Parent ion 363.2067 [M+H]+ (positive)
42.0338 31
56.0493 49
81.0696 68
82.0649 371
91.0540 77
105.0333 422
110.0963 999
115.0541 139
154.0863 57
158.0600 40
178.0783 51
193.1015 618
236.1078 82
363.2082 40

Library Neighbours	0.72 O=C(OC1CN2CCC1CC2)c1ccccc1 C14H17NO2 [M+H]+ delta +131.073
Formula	C23H26N2O2
Fragments	236.1078 C16H14NO+; 193.1015 C15H13+; 115.0541 C9H7+; 110.0963 C7H12N+; 82.0649 C5H8N+
Class	Tetrahydroisoquinolines / 1-phenyltetrahydroisoquinolines
Smiles	O=C(OC1CN2CCC1CC2)N1CCc2ccccc2C1c1ccccc1
Name	Solifenacin
Instrument	Orbitrap ID-X
Collision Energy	NCE 45
